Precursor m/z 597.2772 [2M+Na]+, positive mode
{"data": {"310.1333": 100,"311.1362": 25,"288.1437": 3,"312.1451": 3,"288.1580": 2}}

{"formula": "C16H18FN3O", "instrument": "Bruker timsTOF Pro 2", "collision_energy": "40 eV", "ccs": "229.1"}
